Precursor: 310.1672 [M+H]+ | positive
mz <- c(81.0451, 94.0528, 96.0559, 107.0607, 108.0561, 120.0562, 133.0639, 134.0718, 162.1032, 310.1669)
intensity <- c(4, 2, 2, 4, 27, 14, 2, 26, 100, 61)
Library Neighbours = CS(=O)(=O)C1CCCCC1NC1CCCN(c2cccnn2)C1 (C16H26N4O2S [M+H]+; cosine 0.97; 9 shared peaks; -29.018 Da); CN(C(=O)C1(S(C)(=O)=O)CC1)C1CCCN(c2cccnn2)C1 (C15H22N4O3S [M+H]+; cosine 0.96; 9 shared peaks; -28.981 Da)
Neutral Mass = 309.1590
Candidate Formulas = C15H24N3O2P (-2.2 ppm), C17H19N5O (+3.1 ppm), C9H20F5N5O (+3.6 ppm), C17H27NS2 (+4.6 ppm), C9H23N7O3S (+5.2 ppm); 20 CHNOPSFCl formulas within 10 ppm
Formula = C17H19N5O
Precursor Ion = C17H20N5O+
Fragments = 162.1032 C9H12N3+, 134.0718 C7H8N3+, 120.0562 C6H6N3+, 108.0561 C5H6N3+, 81.0451 C4H5N2+
Smiles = n1cccc(N2CCCC(N(C)c3nc4ccccc4o3)C2)n1
Instrument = Bruker timsTOF Pro 2
Collision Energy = 20/40/60 eV combined
Ccs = 166.6
